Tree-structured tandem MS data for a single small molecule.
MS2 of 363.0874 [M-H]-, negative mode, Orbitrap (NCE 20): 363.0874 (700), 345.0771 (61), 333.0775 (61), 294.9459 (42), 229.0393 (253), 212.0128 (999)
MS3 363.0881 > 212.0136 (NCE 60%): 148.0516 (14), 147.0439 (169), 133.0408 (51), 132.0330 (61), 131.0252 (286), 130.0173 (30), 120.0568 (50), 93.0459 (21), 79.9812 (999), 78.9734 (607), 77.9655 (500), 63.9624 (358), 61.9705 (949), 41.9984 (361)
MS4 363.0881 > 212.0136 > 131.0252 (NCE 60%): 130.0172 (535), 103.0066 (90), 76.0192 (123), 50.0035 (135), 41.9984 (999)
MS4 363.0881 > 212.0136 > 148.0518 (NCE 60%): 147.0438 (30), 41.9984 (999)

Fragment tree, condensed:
C14H15N6O4S- -(C7H9N3O)-> C7H6N3O3S- -(H3NO2S)-> C7H3N2O-
C14H15N6O4S- -(C7H9N3O)-> C7H6N3O3S- -(O2S)-> C7H6N3O-
Formula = C14H16N6O4S
Smiles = O=c1[nH]c2ccc(S(=O)(=O)NCc3nc(C4CCCO4)n[nH]3)cc2[nH]1
Name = 2-oxo-N-{[5-(oxolan-2-yl)-4H-1,2,4-triazol-3-yl]methyl}-2,3-dihydro-1H-1,3-benzodiazole-5-sulfonamide
